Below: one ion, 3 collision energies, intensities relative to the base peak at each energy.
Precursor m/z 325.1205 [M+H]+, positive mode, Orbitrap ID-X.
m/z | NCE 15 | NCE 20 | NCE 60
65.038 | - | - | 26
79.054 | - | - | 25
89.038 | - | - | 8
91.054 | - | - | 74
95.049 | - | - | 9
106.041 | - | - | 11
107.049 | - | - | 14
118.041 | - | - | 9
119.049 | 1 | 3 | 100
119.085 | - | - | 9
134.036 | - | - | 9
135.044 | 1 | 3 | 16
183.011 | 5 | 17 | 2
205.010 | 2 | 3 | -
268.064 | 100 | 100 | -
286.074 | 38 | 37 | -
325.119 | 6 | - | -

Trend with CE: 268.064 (C12H14NO4S+) dominant early, 119.049 (C8H7O+) dominant late.
FRAGMENTS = 268.064 C12H14NO4S+, 183.011 C8H7O3S+, 119.049 C8H7O+, 91.054 C7H7+
FORMULA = C15H20N2O4S
SMILES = Cc1ccc(S(=O)(=O)N2CCOCC2)cc1C(=O)NC1CC1
